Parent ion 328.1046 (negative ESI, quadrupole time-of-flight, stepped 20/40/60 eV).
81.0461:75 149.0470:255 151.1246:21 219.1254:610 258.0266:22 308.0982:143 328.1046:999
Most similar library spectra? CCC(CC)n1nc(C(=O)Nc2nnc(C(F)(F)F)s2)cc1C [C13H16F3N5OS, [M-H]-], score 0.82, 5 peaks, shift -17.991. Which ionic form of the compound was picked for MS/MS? [M-H]-. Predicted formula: C13H17F2N5OS. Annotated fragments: 308.0982 C13H15FN5OS-, 81.0461 C4H5N2-. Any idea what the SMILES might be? CCC(CC)n1nc(C(=O)Nc2nnc(C(F)F)s2)cc1C.
